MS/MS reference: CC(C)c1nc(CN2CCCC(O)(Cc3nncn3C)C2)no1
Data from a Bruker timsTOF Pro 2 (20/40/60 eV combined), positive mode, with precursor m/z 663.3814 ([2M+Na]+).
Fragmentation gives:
112.076 : 7; 166.098 : 4; 191.130 : 9; 209.140 : 22; 231.122 : 7; 256.118 : 7; 343.186 : 100
CCS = 244.4
